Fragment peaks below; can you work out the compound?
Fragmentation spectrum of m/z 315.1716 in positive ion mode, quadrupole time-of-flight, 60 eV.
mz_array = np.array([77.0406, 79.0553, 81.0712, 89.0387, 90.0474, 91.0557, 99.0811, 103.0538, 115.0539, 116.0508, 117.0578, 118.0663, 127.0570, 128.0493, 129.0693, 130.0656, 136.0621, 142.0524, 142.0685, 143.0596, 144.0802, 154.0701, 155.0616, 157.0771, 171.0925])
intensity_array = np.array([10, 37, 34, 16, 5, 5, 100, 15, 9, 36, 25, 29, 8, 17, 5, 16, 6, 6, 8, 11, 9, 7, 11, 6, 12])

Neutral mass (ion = [M+H]+): 315.1716 - 1.0073 = 314.1643 Da.
At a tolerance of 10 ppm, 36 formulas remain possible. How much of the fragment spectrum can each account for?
C18H22N2O3 +4.1 ppm, 93%
C13H20F2N6O -7.5 ppm, 86%
C11H19FN8O2 +9.0 ppm, 87%
Best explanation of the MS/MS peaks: C18H22N2O3 (+4.1 ppm, RDBE 9).
Fragments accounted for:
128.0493 C9H6N+, loss of C9H17NO3
118.0663 C8H8N+, loss of C10H15NO3
117.0578 C8H7N+, loss of C10H16NO3
116.0508 C8H6N+, loss of C10H17NO3
99.0811 C6H11O+, loss of C12H12N2O2
81.0712 C6H9+, loss of C12H14N2O3
79.0553 C6H7+, loss of C12H16N2O3
Possible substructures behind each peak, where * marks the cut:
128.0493 *CC(*)c1cccc(C#N)c1
118.0663 *C(*)c1cccc(C#N)c1
117.0578 *C(*)c1cccc(C#N)c1
116.0508 *C(*)c1cccc(C#N)c1
The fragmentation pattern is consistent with CC1(C(=O)N2CCOC(c3cccc(C#N)c3)C2)CCCOC1, formula C18H22N2O3.
